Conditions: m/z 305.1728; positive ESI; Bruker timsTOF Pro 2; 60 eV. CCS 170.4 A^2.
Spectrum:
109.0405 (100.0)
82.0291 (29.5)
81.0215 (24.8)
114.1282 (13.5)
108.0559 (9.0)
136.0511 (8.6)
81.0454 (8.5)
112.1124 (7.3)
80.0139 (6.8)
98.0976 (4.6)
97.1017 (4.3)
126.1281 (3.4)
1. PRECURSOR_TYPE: [M+H]+
2. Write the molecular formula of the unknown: C14H20N6O2
3. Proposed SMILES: c12nnn(CC(=O)N3CC(C)CC(C)C3)c(=O)c1cnn2C
4. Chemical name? 3-[2-(3,5-dimethylpiperidin-1-yl)-2-oxoethyl]-7-methyl-3H,4H,7H-pyrazolo[3,4-d][1,2,3]triazin-4-one
